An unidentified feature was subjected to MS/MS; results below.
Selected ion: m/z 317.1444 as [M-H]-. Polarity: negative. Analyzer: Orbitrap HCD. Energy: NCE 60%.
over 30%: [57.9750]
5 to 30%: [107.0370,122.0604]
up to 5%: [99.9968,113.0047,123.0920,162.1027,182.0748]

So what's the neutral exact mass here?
318.1514
Formula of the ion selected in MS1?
C16H21N4OS-
Fragment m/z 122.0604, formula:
C7H8NO-
Precursor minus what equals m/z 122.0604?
C9H13N3S
What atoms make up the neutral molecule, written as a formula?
C16H22N4OS
Number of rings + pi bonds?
8
Report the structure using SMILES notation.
COc1cccc(NCc2n[nH]c(=S)n2C2CCCCC2)c1
